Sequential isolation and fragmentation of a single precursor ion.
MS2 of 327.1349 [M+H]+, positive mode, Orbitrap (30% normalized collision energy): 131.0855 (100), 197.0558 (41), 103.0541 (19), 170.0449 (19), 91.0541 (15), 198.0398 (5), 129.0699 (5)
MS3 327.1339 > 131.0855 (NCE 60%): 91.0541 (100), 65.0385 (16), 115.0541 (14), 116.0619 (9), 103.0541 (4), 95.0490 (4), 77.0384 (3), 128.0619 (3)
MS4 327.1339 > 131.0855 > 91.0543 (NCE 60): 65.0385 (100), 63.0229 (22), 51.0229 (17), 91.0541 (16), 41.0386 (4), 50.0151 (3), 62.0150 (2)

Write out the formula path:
C18H19N2O4+ -(C8H8N2O4)-> C10H11+ -(C3H4)-> C7H7+
MolecularFormula:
C18H18N2O4
Resolved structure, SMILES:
COc1cc(C(=O)O)nc(C(=O)NCC2(c3ccccc3)CC2)c1
